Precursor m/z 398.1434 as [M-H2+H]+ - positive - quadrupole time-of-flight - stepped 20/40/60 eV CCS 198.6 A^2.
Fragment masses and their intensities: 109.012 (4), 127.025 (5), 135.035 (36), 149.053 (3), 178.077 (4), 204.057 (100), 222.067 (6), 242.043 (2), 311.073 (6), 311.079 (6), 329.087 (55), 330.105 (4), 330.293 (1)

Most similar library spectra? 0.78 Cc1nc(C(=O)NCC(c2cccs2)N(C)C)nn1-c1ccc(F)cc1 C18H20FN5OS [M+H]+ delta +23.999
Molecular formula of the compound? C20H22FN5OS
Tentative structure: Cc1nc(C(=O)NCC(c2cccs2)N2CCCC2)nn1-c1ccc(F)cc1
